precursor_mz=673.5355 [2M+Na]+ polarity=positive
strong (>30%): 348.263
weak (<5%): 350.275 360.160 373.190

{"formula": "C18H35N3O2", "fragments": "348.263 C18H35N3NaO2+", "rdbe": "3", "instrument": "Bruker timsTOF Pro 2", "collision_energy": "stepped 20/40/60 eV", "ccs": "260.4"}
